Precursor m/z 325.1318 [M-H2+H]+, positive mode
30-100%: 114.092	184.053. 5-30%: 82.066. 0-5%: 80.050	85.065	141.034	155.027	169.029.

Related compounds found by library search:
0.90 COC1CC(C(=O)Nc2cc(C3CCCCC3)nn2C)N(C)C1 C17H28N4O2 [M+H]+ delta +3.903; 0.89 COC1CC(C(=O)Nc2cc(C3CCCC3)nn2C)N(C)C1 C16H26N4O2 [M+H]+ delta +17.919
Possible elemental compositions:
C13H26O7S (+0.8 ppm), C16H23ClN2O3 (+1.4 ppm), C14H25ClF2N2S (+2.1 ppm), C12H16F2N8O (-4.1 ppm), C11H23FN4O4S (-6.8 ppm); 44 CHNOPSFCl formulas within 10 ppm
Deduce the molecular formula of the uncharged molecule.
C16H23ClN2O3
Which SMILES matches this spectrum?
CNC(=O)C1(COC)CCCN1Cc1ccc(OC)cc1Cl
MS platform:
Bruker timsTOF Pro 2
Which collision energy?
40 eV
CCS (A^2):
170.9
